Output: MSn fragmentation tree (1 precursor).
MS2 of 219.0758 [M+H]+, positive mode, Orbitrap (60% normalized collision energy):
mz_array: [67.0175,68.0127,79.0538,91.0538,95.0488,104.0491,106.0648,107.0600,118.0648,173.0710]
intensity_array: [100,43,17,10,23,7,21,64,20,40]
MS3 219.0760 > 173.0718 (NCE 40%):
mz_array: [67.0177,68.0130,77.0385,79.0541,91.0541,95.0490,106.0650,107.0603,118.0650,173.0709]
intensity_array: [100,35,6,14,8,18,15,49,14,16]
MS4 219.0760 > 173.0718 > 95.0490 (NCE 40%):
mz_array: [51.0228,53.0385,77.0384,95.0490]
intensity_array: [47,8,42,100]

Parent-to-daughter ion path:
C11H11N2O3+ -(CH2O2)-> C10H9N2O+
1. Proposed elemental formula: C11H10N2O3
2. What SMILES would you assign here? c1ccccc1N1N=C(CC(=O)O)CC1=O
